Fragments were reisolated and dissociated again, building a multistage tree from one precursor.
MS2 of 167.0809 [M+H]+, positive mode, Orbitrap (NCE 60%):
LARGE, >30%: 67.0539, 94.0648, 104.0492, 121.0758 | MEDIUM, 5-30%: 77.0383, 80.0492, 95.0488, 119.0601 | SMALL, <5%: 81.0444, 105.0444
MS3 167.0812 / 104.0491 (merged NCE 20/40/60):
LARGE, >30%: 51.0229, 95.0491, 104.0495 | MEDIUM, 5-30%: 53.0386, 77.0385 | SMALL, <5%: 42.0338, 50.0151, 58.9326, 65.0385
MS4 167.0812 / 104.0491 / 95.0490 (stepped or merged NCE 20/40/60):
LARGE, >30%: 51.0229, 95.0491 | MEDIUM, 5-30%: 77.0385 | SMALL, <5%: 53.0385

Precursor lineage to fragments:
C8H11N2O2+, minus CH5NO2 gives C7H6N+
Q: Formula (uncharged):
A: C8H10N2O2
Q: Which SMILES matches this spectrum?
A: C1(C(=O)O)CCCc2[nH]cnc21
Q: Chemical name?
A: 4,5,6,7-Tetrahydro-1H-benzo[d]imidazole-7-carboxylic acid
